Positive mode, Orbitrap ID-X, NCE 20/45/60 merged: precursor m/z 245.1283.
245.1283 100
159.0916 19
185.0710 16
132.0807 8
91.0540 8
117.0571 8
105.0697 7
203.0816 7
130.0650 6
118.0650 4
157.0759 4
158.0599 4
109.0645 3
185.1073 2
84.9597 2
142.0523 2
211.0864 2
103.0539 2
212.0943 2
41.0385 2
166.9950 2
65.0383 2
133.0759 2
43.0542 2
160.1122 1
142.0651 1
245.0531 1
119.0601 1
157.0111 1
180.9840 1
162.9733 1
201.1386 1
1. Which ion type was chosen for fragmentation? [M+H]+
2. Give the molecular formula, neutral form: C14H16N2O2
3. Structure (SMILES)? Cc1ccc(-n2ncc(C(=O)O)c2C(C)C)cc1
